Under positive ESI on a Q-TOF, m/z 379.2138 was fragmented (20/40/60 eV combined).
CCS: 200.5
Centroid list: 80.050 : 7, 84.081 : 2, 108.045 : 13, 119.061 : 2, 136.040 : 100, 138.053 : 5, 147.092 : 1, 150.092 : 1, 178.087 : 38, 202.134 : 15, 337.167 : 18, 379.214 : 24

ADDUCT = [M+H]+
FORMULA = C22H26N4O2
DIAGNOSTIC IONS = 84.081 = tetrahydropyridinium (piperidine type)
SMILES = CCCOc1nc(C)ccc1C(=O)N1CCC(c2c[nH]c3ncccc23)CC1
